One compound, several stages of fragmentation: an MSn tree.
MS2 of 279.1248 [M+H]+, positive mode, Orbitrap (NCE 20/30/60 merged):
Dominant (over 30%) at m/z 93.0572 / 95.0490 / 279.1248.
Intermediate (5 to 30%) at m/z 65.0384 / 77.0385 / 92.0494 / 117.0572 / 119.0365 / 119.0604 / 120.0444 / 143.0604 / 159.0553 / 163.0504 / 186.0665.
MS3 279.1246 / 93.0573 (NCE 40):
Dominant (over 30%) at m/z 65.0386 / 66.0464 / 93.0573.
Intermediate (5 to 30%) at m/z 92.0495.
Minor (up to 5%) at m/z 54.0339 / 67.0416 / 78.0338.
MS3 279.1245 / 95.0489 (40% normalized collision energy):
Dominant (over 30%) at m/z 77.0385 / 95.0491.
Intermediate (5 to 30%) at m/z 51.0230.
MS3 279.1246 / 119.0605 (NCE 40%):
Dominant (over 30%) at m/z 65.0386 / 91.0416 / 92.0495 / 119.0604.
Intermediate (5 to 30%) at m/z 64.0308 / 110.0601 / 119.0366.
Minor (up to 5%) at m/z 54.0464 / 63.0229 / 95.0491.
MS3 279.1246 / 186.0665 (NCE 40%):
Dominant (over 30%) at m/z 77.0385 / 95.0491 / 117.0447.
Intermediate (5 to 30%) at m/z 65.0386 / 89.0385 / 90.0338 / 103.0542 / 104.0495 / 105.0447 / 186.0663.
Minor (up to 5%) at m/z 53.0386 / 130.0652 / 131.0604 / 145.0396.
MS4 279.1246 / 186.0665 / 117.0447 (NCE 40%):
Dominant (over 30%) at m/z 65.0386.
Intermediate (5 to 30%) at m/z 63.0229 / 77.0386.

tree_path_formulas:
C16H15N4O+, minus C10H8N3O gives C6H7N+
C16H15N4O+, minus C9H8N2O gives C7H7N2+
C16H15N4O+, minus C6H7N gives C10H8N3O+, minus C3H3NO gives C7H5N2+
Q: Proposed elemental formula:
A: C16H14N4O
Q: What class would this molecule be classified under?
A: Carboxylic acids and derivatives / Amino acids, peptides, and analogues
Q: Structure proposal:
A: CC1=NN(c2ccccc2)C(=O)C1N=Nc1ccccc1
